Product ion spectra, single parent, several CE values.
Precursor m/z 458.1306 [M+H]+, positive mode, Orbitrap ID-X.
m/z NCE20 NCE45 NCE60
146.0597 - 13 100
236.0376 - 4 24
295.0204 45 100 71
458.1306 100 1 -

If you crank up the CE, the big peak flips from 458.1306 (C21H24N5O3S2+) to 146.0597 (C9H8NO+).
fragments	295.0204 C12H11N2O3S2+; 146.0597 C9H8NO+
formula	C21H23N5O3S2
smiles	O=C(c1ccc(NC2=NC3CS(=O)(=O)CC3S2)cc1)N1CCN(c2ccccn2)CC1
